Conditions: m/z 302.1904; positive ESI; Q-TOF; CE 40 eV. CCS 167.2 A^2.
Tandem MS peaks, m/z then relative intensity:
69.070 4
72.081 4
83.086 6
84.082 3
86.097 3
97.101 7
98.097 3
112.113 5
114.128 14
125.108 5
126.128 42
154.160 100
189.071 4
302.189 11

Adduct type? [M+H]+. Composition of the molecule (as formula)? C14H27N3O2S. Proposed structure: CC1CC(C)CN(CC(C)NS(=O)(=O)CCCC#N)C1.
